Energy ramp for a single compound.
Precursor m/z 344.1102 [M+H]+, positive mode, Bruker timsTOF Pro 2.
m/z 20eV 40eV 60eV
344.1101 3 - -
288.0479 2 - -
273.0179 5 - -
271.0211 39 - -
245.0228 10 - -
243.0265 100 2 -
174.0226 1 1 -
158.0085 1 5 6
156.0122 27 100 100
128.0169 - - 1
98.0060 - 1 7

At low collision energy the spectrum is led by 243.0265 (C9H11N2O2S2+); at high energy, 156.0122 (C6H6NO2S+) takes over.
Question: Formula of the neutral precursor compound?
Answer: C14H21N3O3S2
Question: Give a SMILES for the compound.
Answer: S1CC(C(=O)NC(C)(C)C)N(C(=O)c2csc(COC)n2)C1
Question: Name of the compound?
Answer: N-tert-butyl-3-[2-(methoxymethyl)-1,3-thiazole-4-carbonyl]-1,3-thiazolidine-4-carboxamide
